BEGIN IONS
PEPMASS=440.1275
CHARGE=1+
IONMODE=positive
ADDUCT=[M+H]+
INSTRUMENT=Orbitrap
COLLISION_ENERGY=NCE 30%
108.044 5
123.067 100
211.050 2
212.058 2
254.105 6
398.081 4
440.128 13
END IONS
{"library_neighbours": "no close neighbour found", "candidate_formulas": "C22H21N3O5S (+0.1 ppm), C25H18ClN5O (+0.5 ppm), C13H21F4N3O9 (-2.7 ppm); 121 CHNOPSFCl formulas within 5 ppm", "formula": "C22H21N3O5S", "rdbe": "14", "smiles": "c1(S(=O)(=O)Nc2ccccc2OC)ccc2c(c1)C(=O)N(CCC)c1ncccc1O2"}
